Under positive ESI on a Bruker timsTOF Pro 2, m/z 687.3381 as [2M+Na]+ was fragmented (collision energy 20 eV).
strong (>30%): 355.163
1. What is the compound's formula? C18H24N2O4
2. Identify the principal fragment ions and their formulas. 355.163 C18H24N2NaO4+
